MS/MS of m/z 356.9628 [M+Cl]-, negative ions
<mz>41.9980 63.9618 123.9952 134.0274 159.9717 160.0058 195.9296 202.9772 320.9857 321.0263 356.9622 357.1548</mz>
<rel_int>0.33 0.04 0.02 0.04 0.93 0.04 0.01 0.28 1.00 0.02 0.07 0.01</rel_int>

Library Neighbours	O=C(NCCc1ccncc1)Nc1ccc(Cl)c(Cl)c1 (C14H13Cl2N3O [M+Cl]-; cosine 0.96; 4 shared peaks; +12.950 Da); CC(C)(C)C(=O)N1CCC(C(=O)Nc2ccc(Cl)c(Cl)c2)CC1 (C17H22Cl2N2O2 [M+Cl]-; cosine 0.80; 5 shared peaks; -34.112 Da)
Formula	C11H12Cl2N2O3S
Fragments	320.9857 C11H11Cl2N2O3S-; 202.9772 C7H5Cl2N2O-; 160.0058 C5H6NO3S-; 159.9717 C6H4Cl2N-; 134.0274 C4H8NO2S-; 63.9618 O2S-; 41.9980 CNO-
Smiles	C(=O)(Nc1ccc(Cl)c(Cl)c1)NC1CCS(=O)(=O)C1
Name	1-(3,4-dichlorophenyl)-3-(1,1-dioxidotetrahydrothiophen-3-yl)urea
Instrument	Orbitrap ID-X
Collision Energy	stepped or merged NCE 20/30/60
